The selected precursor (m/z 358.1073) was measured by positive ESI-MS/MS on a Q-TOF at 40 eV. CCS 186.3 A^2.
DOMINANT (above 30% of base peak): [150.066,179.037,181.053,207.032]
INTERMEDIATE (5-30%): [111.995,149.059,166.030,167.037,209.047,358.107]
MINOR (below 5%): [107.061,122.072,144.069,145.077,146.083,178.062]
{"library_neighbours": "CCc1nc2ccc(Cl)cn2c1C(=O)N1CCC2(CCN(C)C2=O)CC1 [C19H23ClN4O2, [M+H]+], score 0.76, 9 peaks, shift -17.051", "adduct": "[M+H]+", "neutral_mass": "357.0993", "formula": "C17H16ClN5O2", "fragments": "207.032 C10H8ClN2O+; 181.053 C9H10ClN2+; 179.037 C9H8ClN2+; 167.037 C8H8ClN2+; 150.066 C7H8N3O+", "smiles": "c12cc(=O)[nH]nc1CCN(C(=O)c1c(CC)nc3ccc(Cl)cn13)C2"}
